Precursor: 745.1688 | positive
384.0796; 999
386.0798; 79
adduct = [2M+Na]+
formula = C17H16FN3O3S
precursor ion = C34H32F2N6NaO6S2+
instrument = Bruker timsTOF Pro 2
collision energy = stepped 20/40/60 eV
ccs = 261.5
